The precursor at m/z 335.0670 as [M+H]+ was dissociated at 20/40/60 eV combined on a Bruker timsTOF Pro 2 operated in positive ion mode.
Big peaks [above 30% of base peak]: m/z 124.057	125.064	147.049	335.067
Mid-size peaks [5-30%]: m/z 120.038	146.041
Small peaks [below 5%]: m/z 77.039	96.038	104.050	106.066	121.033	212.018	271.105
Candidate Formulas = C18H10N2O5 (+2.3 ppm), C16H12F2N2O2S (+2.9 ppm), C13H16FO7P (-6.1 ppm); 107 CHNOPSFCl formulas within 10 ppm
Formula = C16H12F2N2O2S
Smiles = Cc1ccc(NS(=O)(=O)c2cnc3ccc(F)cc3c2)c(F)c1
Name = 6-fluoro-N-(2-fluoro-4-methylphenyl)quinoline-3-sulfonamide
